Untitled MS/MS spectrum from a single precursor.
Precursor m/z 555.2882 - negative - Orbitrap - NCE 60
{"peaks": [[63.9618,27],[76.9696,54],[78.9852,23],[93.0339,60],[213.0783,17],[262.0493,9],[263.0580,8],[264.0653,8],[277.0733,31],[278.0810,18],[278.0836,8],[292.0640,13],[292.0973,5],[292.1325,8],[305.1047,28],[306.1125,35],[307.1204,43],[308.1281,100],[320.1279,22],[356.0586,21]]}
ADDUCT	[M-H]-
PRECURSOR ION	C31H43N2O5S-
FORMULA	C31H44N2O5S
CLASS	Carbonyl compounds
GROUPS	ketone, tertiary amine, aniline nitrogen, sulfonamide, benzene ring, furan
NAME	Dronedarone
SMILES	CCCCc1oc2ccc(NS(C)(=O)=O)cc2c1C(=O)c1ccc(OCCCN(CCCC)CCCC)cc1
